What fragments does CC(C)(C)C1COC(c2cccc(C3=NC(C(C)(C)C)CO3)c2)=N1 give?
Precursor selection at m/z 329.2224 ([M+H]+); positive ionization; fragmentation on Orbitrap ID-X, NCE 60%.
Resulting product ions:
55.0539:257 57.0696:155 83.0851:76 91.0538:372 118.0647:41 124.0389:140 145.0519:211 148.0389:177 174.0553:52 202.1223:999 203.1301:112 217.1460:179 229.1337:57 230.1175:862 271.1443:96 329.2221:140
